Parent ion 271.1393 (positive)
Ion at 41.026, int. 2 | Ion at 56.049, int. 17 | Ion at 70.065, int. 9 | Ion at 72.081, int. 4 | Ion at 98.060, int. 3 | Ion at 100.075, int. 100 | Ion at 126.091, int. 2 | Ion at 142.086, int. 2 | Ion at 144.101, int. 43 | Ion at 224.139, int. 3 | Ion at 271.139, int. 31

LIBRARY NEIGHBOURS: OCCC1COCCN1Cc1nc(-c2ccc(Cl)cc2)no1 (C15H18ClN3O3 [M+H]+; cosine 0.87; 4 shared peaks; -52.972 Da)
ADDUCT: [M+H]+
FORMULA: C11H18N4O4
GROUPS: alcohol, tertiary amine, nitro, morpholine, imidazole
NAME: Morinidazole (R enantiomer)
SMILES: Cc1ncc([N+](=O)[O-])n1CC(O)CN1CCOCC1
INSTRUMENT: Orbitrap ID-X, MSn scans merged into one pseudo-MS2
COLLISION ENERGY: stepped or merged NCE 20/30/40/60
